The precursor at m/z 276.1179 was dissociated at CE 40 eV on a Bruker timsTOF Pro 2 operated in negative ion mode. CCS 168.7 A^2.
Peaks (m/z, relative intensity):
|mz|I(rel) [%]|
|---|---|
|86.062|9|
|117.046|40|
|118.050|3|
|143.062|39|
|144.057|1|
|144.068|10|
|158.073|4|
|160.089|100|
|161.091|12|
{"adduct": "[M-H]-", "neutral_mass": "277.1249", "precursor_ion": "C14H18N3OS-", "formula": "C14H19N3OS", "smiles": "CCC(SC)C(=O)NC(C)c1nc2ccccc2[nH]1"}
